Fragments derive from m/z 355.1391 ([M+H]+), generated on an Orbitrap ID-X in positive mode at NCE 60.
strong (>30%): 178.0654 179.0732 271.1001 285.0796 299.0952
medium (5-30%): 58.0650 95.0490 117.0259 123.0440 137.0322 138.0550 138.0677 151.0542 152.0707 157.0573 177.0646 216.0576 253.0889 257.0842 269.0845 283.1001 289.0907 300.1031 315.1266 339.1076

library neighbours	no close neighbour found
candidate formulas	C19H19FN4S (+1.1 ppm), C9H17F3N10S (+2.2 ppm), C8H19ClF4N8O (+3.3 ppm), C16H17F3N4O2 (+4.1 ppm); 40 CHNOPSFCl formulas within 5 ppm
formula	C16H17F3N4O2
precursor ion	C16H18F3N4O2+
smiles	c1(Nc2ccc(OC)c(OC)c2)ncc(C(F)(F)F)c(NC2CC2)n1
